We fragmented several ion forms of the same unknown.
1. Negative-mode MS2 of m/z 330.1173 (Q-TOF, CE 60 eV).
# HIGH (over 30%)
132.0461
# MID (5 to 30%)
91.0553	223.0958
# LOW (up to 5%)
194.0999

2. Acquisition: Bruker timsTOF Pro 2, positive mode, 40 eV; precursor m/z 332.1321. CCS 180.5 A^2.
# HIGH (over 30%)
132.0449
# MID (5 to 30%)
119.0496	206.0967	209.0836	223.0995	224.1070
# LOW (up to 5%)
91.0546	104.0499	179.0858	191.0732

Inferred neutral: 331.1246 from 330.1173 as [M-H]-, 331.1248 from 332.1321 as [M+H]+
1. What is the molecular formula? C18H21NO3S
2. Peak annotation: from the [M+H]+ precursor, 224.1070 C15H14NO+, 223.0995 C15H13NO+, 206.0967 C15H12N+, 132.0449 C8H6NO+, 119.0496 C8H7O+
3. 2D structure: COCCS(=O)Cc1cccc(NC(=O)c2cccc(C)c2)c1
